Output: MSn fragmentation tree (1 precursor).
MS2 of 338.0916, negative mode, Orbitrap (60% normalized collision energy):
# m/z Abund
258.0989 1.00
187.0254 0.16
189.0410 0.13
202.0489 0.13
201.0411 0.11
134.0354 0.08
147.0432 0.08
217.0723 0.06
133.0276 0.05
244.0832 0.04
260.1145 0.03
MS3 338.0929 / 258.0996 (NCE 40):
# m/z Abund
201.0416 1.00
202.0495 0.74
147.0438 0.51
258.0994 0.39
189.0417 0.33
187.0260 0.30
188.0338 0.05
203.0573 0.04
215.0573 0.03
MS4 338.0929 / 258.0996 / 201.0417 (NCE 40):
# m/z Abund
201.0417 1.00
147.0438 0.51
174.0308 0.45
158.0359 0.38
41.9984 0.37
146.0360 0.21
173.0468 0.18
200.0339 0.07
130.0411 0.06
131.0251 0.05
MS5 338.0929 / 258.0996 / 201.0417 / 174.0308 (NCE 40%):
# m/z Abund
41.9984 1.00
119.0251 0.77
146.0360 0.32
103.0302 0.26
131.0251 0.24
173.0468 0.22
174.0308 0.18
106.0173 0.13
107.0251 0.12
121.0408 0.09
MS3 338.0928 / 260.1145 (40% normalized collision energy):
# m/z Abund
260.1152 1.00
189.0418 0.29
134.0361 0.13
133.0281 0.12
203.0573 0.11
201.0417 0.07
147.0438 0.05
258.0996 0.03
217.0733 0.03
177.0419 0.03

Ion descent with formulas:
C13H16N5O4S-, minus CH4O2S gives C12H12N5O2-, minus C3H7N gives C9H5N4O2-, minus CHN gives C8H4N3O2-
C13H16N5O4S-, minus CH2O2S gives C12H14N5O2-
Identify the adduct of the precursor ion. [M-H]-. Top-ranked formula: C13H17N5O4S. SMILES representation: CC1CN(C(=O)c2cnc3[nH]c(=O)[nH]c3c2)CCN1S(C)(=O)=O.
